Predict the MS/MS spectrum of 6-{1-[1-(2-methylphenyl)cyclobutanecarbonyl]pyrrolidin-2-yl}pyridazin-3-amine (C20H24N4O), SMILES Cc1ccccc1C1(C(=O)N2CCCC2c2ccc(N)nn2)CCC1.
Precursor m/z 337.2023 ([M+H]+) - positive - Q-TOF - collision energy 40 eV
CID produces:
117.0706 100 [C9H9+]
145.1022 76 [C11H13+]
148.0879 54 [C8H10N3+]
165.1146 16 [C8H13N4+]
115.0550 14 [C9H7+]
96.0563 9 [C4H6N3+]
105.0706 9 [C8H9+]
133.0644 9 [C9H9O+]
130.0786 7 [C10H10+]
91.0549 6 [C7H7+]
136.0876 6 [C7H10N3+]
143.0865 4 [C11H11+]
